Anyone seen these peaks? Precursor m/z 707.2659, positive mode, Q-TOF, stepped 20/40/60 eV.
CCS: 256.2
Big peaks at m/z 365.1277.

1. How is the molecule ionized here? [2M+Na]+
2. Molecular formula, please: C19H19FN2O3
